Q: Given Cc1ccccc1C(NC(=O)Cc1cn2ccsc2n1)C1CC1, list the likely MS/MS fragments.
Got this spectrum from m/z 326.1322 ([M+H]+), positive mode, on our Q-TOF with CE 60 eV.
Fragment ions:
m/z 77.038  13 = C6H5+; 79.054  15 = C6H7+; 91.054  31 = C7H7+; 103.054  14 = C8H7+; 105.070  100 = C8H9+; 115.055  50 = C9H7+; 117.070  24 = C9H9+; 128.062  25 = C10H8+; 129.070  44 = C10H9+; 130.078  52 = C10H10+; 137.018  9 = C6H5N2S+; 145.101  9 = C11H13+
CCS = 183.5
